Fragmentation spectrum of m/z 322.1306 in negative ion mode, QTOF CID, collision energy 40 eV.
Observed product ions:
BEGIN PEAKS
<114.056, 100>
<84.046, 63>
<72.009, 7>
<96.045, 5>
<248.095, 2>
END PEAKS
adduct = [M-H]-
formula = C16H21NO6
groups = carboxylic acid; amide; methoxy; benzene ring
smiles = O1CCCC1C(=O)NC(CC(=O)O)c1ccc(OC)c(OC)c1
name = 3-(3,4-dimethoxyphenyl)-3-[(oxolan-2-yl)formamido]propanoic acid
